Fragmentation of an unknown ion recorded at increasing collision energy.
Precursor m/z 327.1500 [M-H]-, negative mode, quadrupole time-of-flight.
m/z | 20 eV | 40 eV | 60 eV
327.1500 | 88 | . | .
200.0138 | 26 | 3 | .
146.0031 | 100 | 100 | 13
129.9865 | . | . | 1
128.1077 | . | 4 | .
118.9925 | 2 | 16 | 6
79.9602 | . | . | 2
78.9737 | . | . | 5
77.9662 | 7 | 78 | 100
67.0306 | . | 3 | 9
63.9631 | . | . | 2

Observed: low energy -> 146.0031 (C3H4N3O2S-) base peak; high energy -> 77.9662 (NO2S-) base peak.
Annotate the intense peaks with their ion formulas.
200.0138 C6H6N3O3S-; 146.0031 C3H4N3O2S-; 77.9662 NO2S-
State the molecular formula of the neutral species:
C14H24N4O3S
Elucidated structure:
CC(C)CCN(C(=O)CCn1cc(S(N)(=O)=O)cn1)C1CC1
